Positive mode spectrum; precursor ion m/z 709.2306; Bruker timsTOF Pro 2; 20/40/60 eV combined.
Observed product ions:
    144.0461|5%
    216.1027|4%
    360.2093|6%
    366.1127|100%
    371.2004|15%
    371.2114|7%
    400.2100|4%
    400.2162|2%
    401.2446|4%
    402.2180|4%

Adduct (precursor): [2M+Na]+. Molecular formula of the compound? C19H18FNO4. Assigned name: {4-[2-(1,3-dioxaindan-5-yl)pyrrolidine-1-carbonyl]-2-fluorophenyl}methanol. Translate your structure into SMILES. c1c(C2CCCN2C(=O)c2ccc(CO)c(F)c2)ccc2c1OCO2.
